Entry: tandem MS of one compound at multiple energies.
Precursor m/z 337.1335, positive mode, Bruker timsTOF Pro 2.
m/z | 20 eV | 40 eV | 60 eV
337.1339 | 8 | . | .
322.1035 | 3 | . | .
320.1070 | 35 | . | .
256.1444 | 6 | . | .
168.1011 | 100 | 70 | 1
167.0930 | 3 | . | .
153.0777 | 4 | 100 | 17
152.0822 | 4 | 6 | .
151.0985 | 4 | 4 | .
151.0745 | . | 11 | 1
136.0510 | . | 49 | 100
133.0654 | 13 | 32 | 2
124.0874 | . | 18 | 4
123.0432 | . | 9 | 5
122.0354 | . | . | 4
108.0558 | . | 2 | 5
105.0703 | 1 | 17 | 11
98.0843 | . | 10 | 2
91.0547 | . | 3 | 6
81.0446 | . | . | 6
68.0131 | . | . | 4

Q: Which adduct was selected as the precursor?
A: [M+H]+
Q: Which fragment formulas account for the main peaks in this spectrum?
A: 320.1070 C15H18N3O3S+, 153.0777 C6H9N4O+, 136.0510 C6H6N3O+, 124.0874 C6H10N3+, 105.0703 C8H9+
Q: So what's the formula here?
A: C15H20N4O3S
Q: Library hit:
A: 4-(2,5-dimethylbenzenesulfonamido)-3-(propan-2-yl)-1H-pyrazole-5-carboxamide
Q: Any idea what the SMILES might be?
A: Cc1ccc(C)c(S(=O)(=O)Nc2c(C(C)C)n[nH]c2C(N)=O)c1
